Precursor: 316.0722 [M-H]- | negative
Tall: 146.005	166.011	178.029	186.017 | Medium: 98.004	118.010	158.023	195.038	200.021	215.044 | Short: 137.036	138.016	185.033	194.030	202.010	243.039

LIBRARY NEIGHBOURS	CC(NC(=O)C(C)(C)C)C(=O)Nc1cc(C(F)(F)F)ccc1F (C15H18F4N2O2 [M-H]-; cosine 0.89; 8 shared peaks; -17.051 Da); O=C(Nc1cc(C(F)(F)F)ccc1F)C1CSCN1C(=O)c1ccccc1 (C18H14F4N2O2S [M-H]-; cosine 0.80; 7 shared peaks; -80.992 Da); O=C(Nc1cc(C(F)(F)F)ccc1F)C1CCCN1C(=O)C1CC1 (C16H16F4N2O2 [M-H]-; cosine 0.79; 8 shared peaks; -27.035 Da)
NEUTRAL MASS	317.0787
FORMULA	C13H11F4N3O2
FRAGMENTS	186.017 C8H3F3NO-; 178.029 C7H4F4N-; 166.011 C8H2F2NO-
RDBE	8
SMILES	CN(CCC#N)C(=O)C(=O)Nc1cc(C(F)(F)F)ccc1F
NAME	N-(2-cyanoethyl)-N'-[2-fluoro-5-(trifluoromethyl)phenyl]-N-methylethanediamide
INSTRUMENT	Bruker timsTOF Pro 2
COLLISION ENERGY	40 eV
CCS	165.9
